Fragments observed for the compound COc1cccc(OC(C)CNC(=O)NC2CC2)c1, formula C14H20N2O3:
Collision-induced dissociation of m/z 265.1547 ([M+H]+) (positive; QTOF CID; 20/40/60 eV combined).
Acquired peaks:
#Product m/z, RelativeIntensity, Ion
141.1027, 100, C7H13N2O+
125.0601, 8, C7H9O2+
182.1179, 7, C10H16NO2+
